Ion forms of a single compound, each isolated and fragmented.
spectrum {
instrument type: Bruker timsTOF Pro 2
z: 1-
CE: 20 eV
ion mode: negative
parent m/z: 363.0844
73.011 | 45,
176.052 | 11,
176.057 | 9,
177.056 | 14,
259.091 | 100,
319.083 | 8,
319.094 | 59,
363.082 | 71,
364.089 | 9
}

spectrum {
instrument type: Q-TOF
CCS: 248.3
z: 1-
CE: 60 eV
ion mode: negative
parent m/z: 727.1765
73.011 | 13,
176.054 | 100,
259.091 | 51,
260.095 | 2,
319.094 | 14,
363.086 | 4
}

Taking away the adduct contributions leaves 364.0917 from 363.0844 as [M-H]-, 364.0919 from 727.1765 as [2M-H]-.
{"formula": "C17H20N2O3S2", "fragments": "from the [M-H]- precursor, 319.094 C16H19N2OS2-, 259.091 C14H15N2OS-, 176.052 C10H10NS-, 73.011 C3H5S-", "smiles": "Cc1cc(C)c2c(C)c(C(=O)N3CCSCC3CC(=O)O)sc2n1", "name": "2-(4-{3,4,6-trimethylthieno[2,3-b]pyridine-2-carbonyl}thiomorpholin-3-yl)acetic acid"}
